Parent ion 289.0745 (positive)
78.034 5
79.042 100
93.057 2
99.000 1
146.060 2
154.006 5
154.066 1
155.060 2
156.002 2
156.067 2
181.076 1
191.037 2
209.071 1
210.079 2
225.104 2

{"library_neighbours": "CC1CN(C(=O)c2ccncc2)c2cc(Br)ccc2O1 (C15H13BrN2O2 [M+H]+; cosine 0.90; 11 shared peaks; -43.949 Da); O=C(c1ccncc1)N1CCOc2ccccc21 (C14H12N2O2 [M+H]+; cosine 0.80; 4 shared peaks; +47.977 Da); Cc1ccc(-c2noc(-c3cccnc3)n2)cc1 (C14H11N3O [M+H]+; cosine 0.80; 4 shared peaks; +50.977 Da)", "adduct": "[M+H]+", "formula": "C15H13ClN2O2", "fragments": "154.006 C7H5ClNO+, 79.042 C5H5N+, 78.034 C5H4N+", "groups": "amide, benzene ring, pyridine, aryl chloride", "smiles": "CC1CN(C(=O)c2ccncc2)c2cccc(Cl)c2O1", "instrument": "Bruker timsTOF Pro 2", "collision_energy": "60 eV", "ccs": "169.3"}
